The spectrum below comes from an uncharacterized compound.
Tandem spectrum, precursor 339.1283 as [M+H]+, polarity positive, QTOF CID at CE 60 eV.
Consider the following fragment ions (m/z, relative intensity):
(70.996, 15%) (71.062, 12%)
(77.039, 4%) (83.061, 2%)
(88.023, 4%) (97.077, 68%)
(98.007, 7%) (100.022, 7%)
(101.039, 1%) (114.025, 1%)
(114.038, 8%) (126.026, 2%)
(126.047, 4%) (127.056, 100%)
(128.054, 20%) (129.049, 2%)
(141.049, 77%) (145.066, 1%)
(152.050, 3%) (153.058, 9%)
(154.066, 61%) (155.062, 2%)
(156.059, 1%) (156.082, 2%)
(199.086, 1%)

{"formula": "C18H18N4OS", "smiles": "CN(C)c1nc(CNC(=O)c2cncc(-c3ccccc3)c2)cs1"}
